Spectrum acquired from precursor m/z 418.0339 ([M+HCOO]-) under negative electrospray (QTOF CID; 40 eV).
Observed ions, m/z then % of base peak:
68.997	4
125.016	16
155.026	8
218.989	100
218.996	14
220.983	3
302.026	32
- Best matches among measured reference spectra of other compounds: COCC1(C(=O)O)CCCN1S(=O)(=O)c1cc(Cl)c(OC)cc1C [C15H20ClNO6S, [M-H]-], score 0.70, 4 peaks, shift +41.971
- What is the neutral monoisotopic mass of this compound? 373.0362
- Suggest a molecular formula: C13H15ClF3NO4S
- MS2 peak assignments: 302.026 C12H13ClNO4S-, 218.989 C8H8ClO3S-, 125.016 C7H6Cl-
- Precursor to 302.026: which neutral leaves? C2H3F3O2
- Structural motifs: alcohol, methoxy, sulfonamide, benzene ring, pyrrolidine, trifluoromethyl, aryl chloride
- What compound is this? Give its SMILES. COc1cc(C)c(S(=O)(=O)N2CCC(O)(C(F)(F)F)C2)cc1Cl
